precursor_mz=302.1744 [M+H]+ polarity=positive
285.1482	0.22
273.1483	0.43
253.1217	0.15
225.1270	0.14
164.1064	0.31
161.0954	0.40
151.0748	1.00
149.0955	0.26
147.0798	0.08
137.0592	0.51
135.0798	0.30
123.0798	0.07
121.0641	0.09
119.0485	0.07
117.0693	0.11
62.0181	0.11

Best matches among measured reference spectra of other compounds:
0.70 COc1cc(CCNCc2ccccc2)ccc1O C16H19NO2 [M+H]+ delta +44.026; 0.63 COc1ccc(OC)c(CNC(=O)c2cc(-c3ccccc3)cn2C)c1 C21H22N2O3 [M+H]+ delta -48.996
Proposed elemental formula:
C18H23NO3
Formula, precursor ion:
C18H24NO3+
What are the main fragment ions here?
273.1483 C17H21O3+, 164.1064 C10H14NO+, 161.0954 C11H13O+, 151.0748 C9H11O2+, 137.0592 C8H9O2+
Any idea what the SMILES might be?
COC1=CCC2=C(CCNC2Cc2ccc(O)c(OC)c2)C1
Instrument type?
Orbitrap ID-X
Energy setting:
NCE 30%
